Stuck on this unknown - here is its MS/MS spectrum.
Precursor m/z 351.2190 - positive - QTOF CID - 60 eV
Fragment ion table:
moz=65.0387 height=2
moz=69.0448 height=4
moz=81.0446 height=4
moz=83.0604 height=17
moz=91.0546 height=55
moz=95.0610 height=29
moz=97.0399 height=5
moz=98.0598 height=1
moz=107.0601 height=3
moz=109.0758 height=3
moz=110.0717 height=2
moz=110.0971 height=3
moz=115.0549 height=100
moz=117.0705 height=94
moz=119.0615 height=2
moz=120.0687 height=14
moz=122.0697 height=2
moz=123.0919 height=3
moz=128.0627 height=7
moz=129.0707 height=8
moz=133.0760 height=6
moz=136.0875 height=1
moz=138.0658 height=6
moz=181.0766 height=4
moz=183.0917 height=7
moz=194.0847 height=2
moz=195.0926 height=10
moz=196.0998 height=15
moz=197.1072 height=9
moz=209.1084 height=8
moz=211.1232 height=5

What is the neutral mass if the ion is [M+H]+? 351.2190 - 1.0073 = 350.2117 Da.
Formula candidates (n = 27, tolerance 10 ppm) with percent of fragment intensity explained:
C18H27FN4O2 -0.2 ppm, 86%
C19H31N2O2P -1.7 ppm, 84%
C21H26N4O +3.0 ppm, 100%
C18H30N4OS -6.6 ppm, 86%
C14H23FN10 +7.4 ppm, 94%
The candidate C21H26N4O wins on explained fragment intensity; error +3.0 ppm, RDBE 11.
Peak-by-peak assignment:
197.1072 C13H13N2+, loss of C8H14N2O
196.0998 C13H12N2+, loss of C8H15N2O
195.0926 C13H11N2+, loss of C8H16N2O
120.0687 C7H8N2+, loss of C14H19N2O
117.0705 C9H9+, loss of C12H18N4O
115.0549 C9H7+, loss of C12H20N4O
95.0610 C5H7N2+, loss of C16H20N2O
91.0546 C7H7+, loss of C14H20N4O; benzyl/tropylium
83.0604 C4H7N2+, loss of C17H20N2O
Substructures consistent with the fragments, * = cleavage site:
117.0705 *CC=Cc1ccccc1
115.0549 *CC=Cc1ccccc1
95.0610 *C(*)c1nccn1C
83.0604 *c1nccn1C
Compound: Cn1ccnc1C1C(NCC=Cc2ccccc2)CCC(=O)N1C1CC1; Formula: C21H26N4O
Be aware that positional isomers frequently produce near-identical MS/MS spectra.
